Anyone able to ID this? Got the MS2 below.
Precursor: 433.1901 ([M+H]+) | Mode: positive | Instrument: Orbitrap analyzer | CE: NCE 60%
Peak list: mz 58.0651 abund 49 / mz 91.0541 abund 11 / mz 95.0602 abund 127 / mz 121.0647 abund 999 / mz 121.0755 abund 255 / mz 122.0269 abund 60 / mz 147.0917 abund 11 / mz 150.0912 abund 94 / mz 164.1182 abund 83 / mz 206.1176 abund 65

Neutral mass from [M+H]+: 433.1901 - 1.0073 = 432.1828 Da.
Elemental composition C21H28N4O4S (-0.7 ppm, RDBE 10), picked from 88 formulas within 5 ppm.
Consistent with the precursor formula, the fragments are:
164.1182 C9H14N3+, loss of C12H15NO4S
150.0912 C9H12NO+, loss of C12H17N3O3S
121.0755 C7H9N2+, loss of C14H20N2O4S
121.0647 C8H9O+, loss of C13H20N4O3S; methoxybenzyl
95.0602 C5H7N2+, loss of C16H22N2O4S
Interpreted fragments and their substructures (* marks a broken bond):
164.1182 *N1CCN(c2ccccn2)CC1
150.0912 *CNC(=O)Cc1ccc(*)cc1
121.0647 *Cc1ccc(OC)cc1
95.0602 *N(*)c1ccccn1
Record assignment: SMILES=COc1ccc(CC(=O)NCCCS(=O)(=O)N2CCN(c3ccccn3)CC2)cc1; formula=C21H28N4O4S
